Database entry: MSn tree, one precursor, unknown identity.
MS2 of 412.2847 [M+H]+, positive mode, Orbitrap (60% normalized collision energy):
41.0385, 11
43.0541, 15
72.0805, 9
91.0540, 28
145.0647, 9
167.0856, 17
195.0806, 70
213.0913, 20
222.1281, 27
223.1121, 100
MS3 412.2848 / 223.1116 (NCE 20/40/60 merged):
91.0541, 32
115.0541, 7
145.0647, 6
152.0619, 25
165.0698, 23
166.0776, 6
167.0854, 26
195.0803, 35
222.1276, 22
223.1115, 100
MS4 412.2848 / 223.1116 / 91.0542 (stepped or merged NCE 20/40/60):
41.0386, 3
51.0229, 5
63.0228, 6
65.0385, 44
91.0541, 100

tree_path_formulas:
C26H38NO3+, minus C10H23NO2 gives C16H15O+, minus C9H8O gives C7H7+
Proposed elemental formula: C26H37NO3. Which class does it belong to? Diphenylmethanes. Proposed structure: CC(C)C(=O)Oc1ccc(CO)cc1C(CCN(C(C)C)C(C)C)c1ccccc1. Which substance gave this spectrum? Fesoterodine.
